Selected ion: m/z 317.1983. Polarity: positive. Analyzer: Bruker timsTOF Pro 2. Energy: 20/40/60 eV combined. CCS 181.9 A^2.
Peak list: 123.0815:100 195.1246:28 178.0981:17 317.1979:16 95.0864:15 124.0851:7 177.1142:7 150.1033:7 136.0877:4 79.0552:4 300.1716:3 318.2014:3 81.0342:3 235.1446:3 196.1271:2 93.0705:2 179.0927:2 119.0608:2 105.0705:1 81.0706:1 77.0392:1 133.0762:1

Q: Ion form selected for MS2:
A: [M+H]+
Q: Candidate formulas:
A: C17H24N4O2 (+3.5 ppm), C14H28ClF3N2 (+5.4 ppm), C12H25ClN8 (+6.2 ppm), C22H24N2 (-9.3 ppm); 19 CHNOPSFCl formulas within 10 ppm
Q: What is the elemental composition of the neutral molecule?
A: C17H24N4O2
Q: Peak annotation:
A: 195.1246 C9H15N4O+, 178.0981 C9H12N3O+, 177.1142 C9H13N4+, 150.1033 C8H12N3+, 136.0877 C7H10N3+, 123.0815 C8H11O+, 95.0864 C7H11+, 79.0552 C6H7+
Q: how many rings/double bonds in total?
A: 8
Q: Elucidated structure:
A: Cn1nccc1C1NC(=O)CCC1NC(=O)C=C1CCCCC1
